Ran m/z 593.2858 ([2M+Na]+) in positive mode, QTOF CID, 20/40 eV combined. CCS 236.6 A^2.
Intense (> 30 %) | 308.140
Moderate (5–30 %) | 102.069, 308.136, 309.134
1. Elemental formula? C16H19N3O2
2. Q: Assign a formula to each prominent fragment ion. 308.136 C16H19N3NaO2+
3. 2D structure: Cn1cc(C(=O)NCC2CCOC2c2ccccc2)cn1
4. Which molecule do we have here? 1-methyl-N-{[(2S,3R)-2-phenyloxolan-3-yl]methyl}-1H-pyrazole-4-carboxamide
